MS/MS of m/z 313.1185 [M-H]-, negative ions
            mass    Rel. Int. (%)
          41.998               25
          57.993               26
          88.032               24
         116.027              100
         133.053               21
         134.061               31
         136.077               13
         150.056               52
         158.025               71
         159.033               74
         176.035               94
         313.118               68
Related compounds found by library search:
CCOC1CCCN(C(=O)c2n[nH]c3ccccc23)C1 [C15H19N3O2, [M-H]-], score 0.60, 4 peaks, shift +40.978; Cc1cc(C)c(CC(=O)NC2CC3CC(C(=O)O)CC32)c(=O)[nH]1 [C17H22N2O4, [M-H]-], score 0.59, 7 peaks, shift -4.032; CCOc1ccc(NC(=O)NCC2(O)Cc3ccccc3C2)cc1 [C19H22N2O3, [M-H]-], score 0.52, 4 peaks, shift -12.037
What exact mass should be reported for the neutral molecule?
314.1267
Which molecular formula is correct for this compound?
C17H18N2O4
SMILES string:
O=C(NO)c1ccc(CC(=O)N(CCO)c2ccccc2)cc1
Exam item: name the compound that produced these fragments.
HPOB
Instrument:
Orbitrap ID-X, MSn scans merged into one pseudo-MS2
CE:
NCE 20/30/40/60 merged
